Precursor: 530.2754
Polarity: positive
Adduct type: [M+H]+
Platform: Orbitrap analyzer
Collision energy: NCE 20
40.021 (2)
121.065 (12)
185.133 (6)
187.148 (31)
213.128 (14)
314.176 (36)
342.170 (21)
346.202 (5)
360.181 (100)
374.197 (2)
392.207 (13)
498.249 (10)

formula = C29H39NO8
smiles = CC=CC=CC=CC(=O)OC1C(OC)C2=C(C(=O)N(C(CCC(=O)O)C(=O)O)C2)C2(C)CCCC(C)(C)C12
